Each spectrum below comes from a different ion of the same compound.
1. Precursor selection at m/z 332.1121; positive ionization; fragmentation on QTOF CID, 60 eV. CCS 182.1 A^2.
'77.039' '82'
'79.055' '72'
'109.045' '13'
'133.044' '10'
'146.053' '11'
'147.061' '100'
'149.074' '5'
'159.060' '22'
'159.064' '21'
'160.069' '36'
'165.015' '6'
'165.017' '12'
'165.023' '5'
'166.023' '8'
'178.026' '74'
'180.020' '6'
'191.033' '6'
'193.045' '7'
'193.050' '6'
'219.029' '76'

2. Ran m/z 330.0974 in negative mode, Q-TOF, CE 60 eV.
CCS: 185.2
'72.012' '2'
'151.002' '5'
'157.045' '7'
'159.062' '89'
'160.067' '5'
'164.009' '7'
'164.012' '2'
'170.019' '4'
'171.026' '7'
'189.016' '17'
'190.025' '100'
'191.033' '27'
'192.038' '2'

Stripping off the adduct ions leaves 331.1048 from 332.1121 as [M+H]+; 331.1047 from 330.0974 as [M-H]-.
Elemental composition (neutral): C18H18FNO2S
For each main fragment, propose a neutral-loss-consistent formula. from the [M+H]+ precursor, 191.033 C11H8FS+; 109.045 C7H6F+; 77.039 C6H5+
Suggested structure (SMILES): Cc1sc(C(=O)NC2C=CC(CO)C2)cc1-c1ccc(F)cc1
Give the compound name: 4-(4-fluorophenyl)-N-[(1S,4R)-4-(hydroxymethyl)cyclopent-2-en-1-yl]-5-methylthiophene-2-carboxamide
